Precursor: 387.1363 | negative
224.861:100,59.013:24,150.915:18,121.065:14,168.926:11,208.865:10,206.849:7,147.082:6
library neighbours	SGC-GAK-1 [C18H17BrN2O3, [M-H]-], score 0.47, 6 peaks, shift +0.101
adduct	[M-H]-
formula	C22H25ClO4
smiles	Cc1c(CCC(=O)O)ccc(OCc2cc(Cl)cc3c2OC(C)(C)C3)c1C
instrument	Orbitrap ID-X
collision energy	60% (normalized)
